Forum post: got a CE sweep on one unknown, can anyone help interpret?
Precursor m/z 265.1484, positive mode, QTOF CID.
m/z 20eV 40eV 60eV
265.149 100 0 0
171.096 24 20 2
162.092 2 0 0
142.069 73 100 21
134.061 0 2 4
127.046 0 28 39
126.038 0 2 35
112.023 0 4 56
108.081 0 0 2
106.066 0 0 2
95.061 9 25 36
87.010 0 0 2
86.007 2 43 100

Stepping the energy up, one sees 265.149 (C13H21N4S+) lose its lead to 86.007 (C3H4NS+).
adduct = [M+H]+
fragments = 171.096 C8H15N2S+; 142.069 C7H12NS+; 127.046 C6H9NS+; 126.038 C6H8NS+; 95.061 C5H7N2+; 86.007 C3H4NS+
formula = C13H20N4S
smiles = CC(NCc1cnc(C(C)(C)C)s1)c1cn[nH]c1
name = [(2-tert-butyl-1,3-thiazol-5-yl)methyl][1-(1H-pyrazol-4-yl)ethyl]amine
